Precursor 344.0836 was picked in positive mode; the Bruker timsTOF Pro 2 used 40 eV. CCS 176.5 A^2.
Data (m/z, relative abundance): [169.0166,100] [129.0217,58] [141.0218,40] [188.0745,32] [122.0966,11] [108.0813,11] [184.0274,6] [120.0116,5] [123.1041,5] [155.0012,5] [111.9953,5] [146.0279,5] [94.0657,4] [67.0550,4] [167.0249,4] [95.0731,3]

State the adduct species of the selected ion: [M+H]+. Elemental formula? C14H18ClN3O3S. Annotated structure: O=C(CN1CCS(=O)(=O)CC1C1CC1)Nc1ccc(Cl)cn1. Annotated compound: N-(5-chloropyridin-2-yl)-2-(3-cyclopropyl-1,1-dioxo-1lambda6-thiomorpholin-4-yl)acetamide.
